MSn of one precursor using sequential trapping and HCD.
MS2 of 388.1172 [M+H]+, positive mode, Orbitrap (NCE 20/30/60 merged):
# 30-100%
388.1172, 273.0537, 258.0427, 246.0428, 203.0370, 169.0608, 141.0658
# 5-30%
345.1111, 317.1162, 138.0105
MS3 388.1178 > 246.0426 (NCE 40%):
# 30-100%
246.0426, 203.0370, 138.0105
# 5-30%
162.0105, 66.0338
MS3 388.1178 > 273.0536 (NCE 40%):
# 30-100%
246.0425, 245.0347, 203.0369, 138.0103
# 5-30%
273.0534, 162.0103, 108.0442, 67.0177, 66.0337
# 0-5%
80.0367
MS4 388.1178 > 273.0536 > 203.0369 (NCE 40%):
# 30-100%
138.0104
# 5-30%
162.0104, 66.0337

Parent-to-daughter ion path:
C18H19ClN5O3+ -(C5H9NO2)-> C13H10ClN4O+
{"formula": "C18H18ClN5O3", "name": "5-(3-CHLOROPHENYL)-7-METHYL-2-[2-(MORPHOLIN-4-YL)-2-OXOETHYL]-2H,3H-[1,2,4]TRIAZOLO[4,3-C]PYRIMIDIN-3-ONE", "smiles": "O=c1n(CC(=O)N2CCOCC2)nc2cc(C)nc(-c3cccc(Cl)c3)n12"}
